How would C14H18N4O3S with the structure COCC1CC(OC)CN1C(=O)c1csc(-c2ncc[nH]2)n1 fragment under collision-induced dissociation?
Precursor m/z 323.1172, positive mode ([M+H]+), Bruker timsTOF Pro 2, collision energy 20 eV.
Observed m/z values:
| m/z | rel. int. |
|---|---|
| 97.065 | 3 |
| 178.008 | 41 |
| 180.005 | 2 |
| 251.060 | 6 |
| 259.066 | 11 |
| 291.091 | 100 |
| 323.117 | 78 |
CCS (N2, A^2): 172.5
